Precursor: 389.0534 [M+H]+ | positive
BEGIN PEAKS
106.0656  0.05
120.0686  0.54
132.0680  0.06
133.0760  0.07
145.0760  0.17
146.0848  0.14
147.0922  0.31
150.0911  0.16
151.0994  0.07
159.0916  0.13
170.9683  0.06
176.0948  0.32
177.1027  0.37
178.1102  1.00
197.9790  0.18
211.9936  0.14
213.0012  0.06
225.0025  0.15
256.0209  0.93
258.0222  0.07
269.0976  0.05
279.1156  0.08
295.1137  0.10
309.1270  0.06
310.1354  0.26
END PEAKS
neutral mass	388.0456
formula	C15H21BrN2O3S
fragments	256.0209 C10H13BrN2O+; 178.1102 C10H14N2O+; 177.1027 C10H13N2O+
rdbe	6
smiles	C=CCCCS(=O)(=O)Nc1cc(N2CCOCC2)ccc1Br
instrument	Bruker timsTOF Pro 2
collision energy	40 eV
ccs	185.2
